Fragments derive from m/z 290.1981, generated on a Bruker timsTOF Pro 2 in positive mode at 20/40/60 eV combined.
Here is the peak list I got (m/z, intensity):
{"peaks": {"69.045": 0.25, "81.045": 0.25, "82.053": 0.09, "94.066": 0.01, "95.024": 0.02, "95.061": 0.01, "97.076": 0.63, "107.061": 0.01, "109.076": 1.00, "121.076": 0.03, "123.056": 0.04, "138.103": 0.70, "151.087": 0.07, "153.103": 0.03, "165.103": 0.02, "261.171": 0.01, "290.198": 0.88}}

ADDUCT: [M+H]+
PRECURSOR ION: C15H24N5O+
FRAGMENTS: 138.103 C7H12N3+, 109.076 C6H9N2+, 97.076 C5H9N2+
FORMULA: C15H23N5O
RDBE: 7
SMILES: CCn1cncc1CNCC1CCCOC1c1cn[nH]c1
